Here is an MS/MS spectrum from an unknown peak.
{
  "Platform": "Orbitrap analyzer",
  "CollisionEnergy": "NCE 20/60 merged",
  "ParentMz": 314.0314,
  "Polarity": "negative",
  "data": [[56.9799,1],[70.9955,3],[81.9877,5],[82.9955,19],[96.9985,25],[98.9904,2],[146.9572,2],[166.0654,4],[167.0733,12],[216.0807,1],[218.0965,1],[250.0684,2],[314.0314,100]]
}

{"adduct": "[M-H]-", "formula": "C16H13NO2S2", "rdbe": "11", "groups": "aniline nitrogen, sulfonamide, benzene ring, thiophene", "smiles": "O=S(=O)(Nc1ccc(-c2ccccc2)cc1)c1cccs1"}
